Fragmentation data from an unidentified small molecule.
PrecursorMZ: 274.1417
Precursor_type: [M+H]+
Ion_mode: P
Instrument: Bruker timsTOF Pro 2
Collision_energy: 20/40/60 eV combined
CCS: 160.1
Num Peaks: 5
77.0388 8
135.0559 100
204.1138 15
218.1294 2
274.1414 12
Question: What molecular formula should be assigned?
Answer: C12H15N7O
Question: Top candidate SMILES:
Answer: O=C(c1cc2n(n1)CCC2)N1CCCC1c1nnn[nH]1
Question: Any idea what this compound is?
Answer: 5-[(2S)-1-{4H,5H,6H-pyrrolo[1,2-b]pyrazole-2-carbonyl}pyrrolidin-2-yl]-1H-1,2,3,4-tetrazole
